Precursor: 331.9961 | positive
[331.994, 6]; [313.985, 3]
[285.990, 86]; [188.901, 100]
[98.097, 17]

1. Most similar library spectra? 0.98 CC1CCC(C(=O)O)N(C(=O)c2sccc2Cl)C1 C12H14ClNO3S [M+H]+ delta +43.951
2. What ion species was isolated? [M+H]+
3. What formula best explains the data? C12H14BrNO3S
4. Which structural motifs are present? carboxylic acid, amide, piperidine, thiophene, aryl bromide
5. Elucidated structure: O=C(c1sccc1Br)N1CCCC(C)C1C(=O)O
6. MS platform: Bruker timsTOF Pro 2
7. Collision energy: 20 eV
8. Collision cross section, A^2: 158.9
